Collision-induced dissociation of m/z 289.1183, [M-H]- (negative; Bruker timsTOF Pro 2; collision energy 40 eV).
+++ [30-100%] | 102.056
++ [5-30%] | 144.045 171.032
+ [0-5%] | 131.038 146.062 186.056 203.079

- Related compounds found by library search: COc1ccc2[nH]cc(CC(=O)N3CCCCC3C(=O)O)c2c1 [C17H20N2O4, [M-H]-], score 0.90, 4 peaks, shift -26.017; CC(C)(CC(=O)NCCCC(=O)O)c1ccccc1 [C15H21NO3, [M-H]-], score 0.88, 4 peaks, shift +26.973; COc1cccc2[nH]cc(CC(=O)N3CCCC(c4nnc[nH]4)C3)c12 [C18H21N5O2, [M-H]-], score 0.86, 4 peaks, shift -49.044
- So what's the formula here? C15H18N2O4
- Assigned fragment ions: 171.032 C10H5NO2-, 144.045 C9H6NO-, 102.056 C4H8NO2-
- Inferred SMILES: c1c(OC)ccc2c1ccn2CC(=O)NC(C)CC(=O)O
